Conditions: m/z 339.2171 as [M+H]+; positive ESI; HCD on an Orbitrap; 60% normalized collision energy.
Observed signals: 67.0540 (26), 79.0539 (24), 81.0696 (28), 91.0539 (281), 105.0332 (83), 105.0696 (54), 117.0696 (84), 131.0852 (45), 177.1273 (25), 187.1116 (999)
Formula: C20H26N4O
Smiles: O=C(c1ccc(C2CCCCC2)cc1)N1CCCC(n2ccnn2)C1
